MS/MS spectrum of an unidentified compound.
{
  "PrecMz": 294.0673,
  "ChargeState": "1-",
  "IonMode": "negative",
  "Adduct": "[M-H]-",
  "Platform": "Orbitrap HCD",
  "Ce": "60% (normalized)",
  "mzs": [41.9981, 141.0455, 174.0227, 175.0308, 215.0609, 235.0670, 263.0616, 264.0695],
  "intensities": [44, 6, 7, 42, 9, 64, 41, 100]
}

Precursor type [M-H]-; M(neutral) = 294.0673 + 1.0073 = 295.0746 Da.
Against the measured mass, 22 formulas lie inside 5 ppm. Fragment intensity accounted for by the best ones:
C8H14FN5O4S -1.6 ppm, 100%
C16H10FN3O2 -3.8 ppm, 100%
C7H12F2N7O2P -4.2 ppm, 100%
Coverage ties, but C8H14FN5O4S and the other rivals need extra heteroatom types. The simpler C16H10FN3O2 is right (-3.8 ppm; RDBE 13).
Fragment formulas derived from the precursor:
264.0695 C16H9FN2O-, loss of NO
263.0616 C16H8FN2O-, loss of HNO
235.0670 C15H8FN2-, loss of CHNO2
215.0609 C15H7N2-, loss of CH2FNO2
The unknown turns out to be 5'-fluoroindirubinoxime; its formula is C16H10FN3O2 and its SMILES is O=Nc1c(-c2c(O)[nH]c3ccc(F)cc23)[nH]c2ccccc12.
